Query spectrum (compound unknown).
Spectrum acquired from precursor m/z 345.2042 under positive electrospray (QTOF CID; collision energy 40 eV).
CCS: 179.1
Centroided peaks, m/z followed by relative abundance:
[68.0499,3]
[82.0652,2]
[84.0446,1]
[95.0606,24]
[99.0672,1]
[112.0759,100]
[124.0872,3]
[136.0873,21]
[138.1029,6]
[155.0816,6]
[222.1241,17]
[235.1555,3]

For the [M+H]+ case the neutral comes to 345.2042 - 1.0073 = 344.1969 Da.
Mass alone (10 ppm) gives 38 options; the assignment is C17H24N6O2, error +2.5 ppm, RDBE 9.
Which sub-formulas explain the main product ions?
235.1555 C12H19N4O+, loss of C5H6N2O
222.1241 C11H16N3O2+, loss of C6H9N3
155.0816 C7H11N2O2+, loss of C10H14N4
138.1029 C7H12N3+, loss of C10H13N3O2
136.0873 C7H10N3+, loss of C10H15N3O2
112.0759 C6H10NO+, loss of C11H15N5O
95.0606 C5H7N2+, loss of C12H18N4O2
Product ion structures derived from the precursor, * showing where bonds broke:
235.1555 *C1C(C)OCCN1Cc1nnc(C2CC2)n1C
222.1241 *CN1CCOC(C)C1c1nc(C2CC2)no1
138.1029 *Cc1nnc(C2CC2)n1C
136.0873 *Cc1nnc(C2CC2)n1C
The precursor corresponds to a C17H24N6O2 species with structure CC1OCCN(Cc2nnc(C3CC3)n2C)C1c1nc(C2CC2)no1.
